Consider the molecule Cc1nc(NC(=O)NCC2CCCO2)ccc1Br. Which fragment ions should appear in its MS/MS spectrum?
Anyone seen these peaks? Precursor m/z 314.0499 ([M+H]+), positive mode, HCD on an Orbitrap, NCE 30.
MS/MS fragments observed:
43.0179|2(C2H3O+)  67.0542|5(C5H7+)  84.0807|2(C5H10N+)  85.0647|27(C5H9O+)
102.0913|71(C5H12NO+)  186.9865|43(C6H8BrN2+)  212.9659|100(C7H6BrN2O+)  314.0500|2(C12H17BrN3O2+)
